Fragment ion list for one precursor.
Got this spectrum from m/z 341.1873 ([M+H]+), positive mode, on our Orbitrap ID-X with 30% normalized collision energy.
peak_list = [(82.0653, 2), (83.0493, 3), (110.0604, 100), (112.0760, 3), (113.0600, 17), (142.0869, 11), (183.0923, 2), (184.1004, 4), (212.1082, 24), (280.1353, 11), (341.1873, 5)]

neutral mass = 340.1787
precursor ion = C20H25N2O3+
fragments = 280.1353 C18H18NO2+; 212.1082 C14H14NO+; 184.1004 C12H12N2+; 142.0869 C7H12NO2+; 113.0600 C6H9O2+; 112.0760 C6H10NO+; 110.0604 C6H8NO+; 83.0493 C5H7O+
formula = C20H24N2O3
rdbe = 10
groups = amide, methoxy, secondary amine, benzene ring, pyrrolidine
smiles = COCC1(C(=O)Nc2ccc(Oc3ccc(C)cc3)cc2)CCNC1
